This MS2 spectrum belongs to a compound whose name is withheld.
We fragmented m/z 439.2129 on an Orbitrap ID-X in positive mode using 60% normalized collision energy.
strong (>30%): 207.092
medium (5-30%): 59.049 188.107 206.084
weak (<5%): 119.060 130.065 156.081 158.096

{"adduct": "[M+H]+", "formula": "C27H26N4O2", "name": "N-[1H-benzimidazol-2-yl(phenyl)methyl]-2-[1-(2-methoxyethyl)-1H-indol-3-yl]acetamide", "smiles": "COCCn1cc(CC(=O)NC(c2ccccc2)c2nc3ccccc3[nH]2)c2ccccc21"}
